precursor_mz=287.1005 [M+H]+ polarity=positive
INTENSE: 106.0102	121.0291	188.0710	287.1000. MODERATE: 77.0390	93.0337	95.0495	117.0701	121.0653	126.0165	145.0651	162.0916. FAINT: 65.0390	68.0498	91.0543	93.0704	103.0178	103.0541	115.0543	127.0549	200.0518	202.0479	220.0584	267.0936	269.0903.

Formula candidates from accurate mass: C13H13F3N2O2 (+1.1 ppm), C6H13F3N8S (-1.3 ppm), C10H14N4O6 (+6.6 ppm), C13H16F2N2OS (-6.7 ppm); 38 CHNOPSFCl formulas within 10 ppm. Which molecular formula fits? C13H13F3N2O2. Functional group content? amide; nitrile; benzene ring; trifluoromethyl. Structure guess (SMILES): N#CCCCOc1ccc(C(=O)NCC(F)(F)F)cc1. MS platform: Bruker timsTOF Pro 2. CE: 20/40/60 eV combined. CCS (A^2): 162.5.
